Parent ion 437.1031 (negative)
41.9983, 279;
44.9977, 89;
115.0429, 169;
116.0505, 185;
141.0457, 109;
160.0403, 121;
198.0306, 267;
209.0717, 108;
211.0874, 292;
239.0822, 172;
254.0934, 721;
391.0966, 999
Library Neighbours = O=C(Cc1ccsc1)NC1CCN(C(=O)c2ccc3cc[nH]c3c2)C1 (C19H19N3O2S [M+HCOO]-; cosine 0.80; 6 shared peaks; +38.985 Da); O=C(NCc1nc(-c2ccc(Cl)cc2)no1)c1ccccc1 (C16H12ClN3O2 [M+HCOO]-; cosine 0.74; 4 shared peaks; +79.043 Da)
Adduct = [M+HCOO]-
Formula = C21H17ClN4O2
Precursor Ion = C22H18ClN4O4-
Fragments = 391.0966 C21H16ClN4O2-; 211.0874 C13H11N2O-; 198.0306 C10H4N3O2-; 141.0457 C9H5N2-; 116.0505 C8H6N-; 115.0429 C8H5N-; 41.9983 CNO-
Neutral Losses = CH2O2 (formic acid from the adduct) to 391.0966
Groups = amide; benzene ring; indole; pyrrolidine; aryl chloride
Smiles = n1oc(C2CCCN2C(=O)c2cccc3[nH]ccc23)nc1-c1cccc(Cl)c1
Name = 4-{2-[3-(3-CHLOROPHENYL)-1,2,4-OXADIAZOL-5-YL]PYRROLIDINE-1-CARBONYL}-1H-INDOLE
Instrument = Orbitrap ID-X, MSn scans merged into one pseudo-MS2
Collision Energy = merged NCE 15/20/40/60
